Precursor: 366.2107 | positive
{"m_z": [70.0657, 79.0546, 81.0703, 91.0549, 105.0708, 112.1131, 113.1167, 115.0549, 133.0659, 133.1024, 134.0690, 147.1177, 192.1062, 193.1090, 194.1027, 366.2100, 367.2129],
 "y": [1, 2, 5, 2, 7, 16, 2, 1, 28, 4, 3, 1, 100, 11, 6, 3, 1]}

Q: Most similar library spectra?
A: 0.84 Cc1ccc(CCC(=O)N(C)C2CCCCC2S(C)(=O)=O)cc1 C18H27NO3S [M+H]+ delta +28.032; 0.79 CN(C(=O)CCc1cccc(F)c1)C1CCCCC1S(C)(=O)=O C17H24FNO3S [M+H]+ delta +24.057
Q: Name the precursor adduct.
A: [M+H]+
Q: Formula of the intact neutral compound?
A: C20H31NO3S
Q: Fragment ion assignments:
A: 192.1062 C8H18NO2S+, 133.0659 C9H9O+, 112.1131 C7H14N+
Q: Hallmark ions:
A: 91.0549 = benzyl/tropylium
Q: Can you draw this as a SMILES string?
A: CC(C)c1ccc(CCC(=O)N(C)C2CCCCC2S(C)(=O)=O)cc1
Q: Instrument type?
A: Bruker timsTOF Pro 2
Q: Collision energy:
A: stepped 20/40/60 eV
Q: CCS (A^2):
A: 187.0
